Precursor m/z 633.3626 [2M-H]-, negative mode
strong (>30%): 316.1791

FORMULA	C16H23N5O2
FRAGMENTS	316.1791 C16H22N5O2-
INSTRUMENT	Bruker timsTOF Pro 2
COLLISION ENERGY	40 eV
CCS	256.6
